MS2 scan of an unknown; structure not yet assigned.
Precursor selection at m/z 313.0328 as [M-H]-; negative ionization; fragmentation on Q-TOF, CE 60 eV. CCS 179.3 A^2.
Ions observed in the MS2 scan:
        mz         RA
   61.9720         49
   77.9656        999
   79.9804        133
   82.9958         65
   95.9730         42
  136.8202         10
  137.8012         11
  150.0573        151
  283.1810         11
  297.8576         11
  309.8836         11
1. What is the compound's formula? C12H14N2O4S2
2. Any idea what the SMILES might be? CCC(NC(=O)c1coc(S(N)(=O)=O)c1)c1cccs1
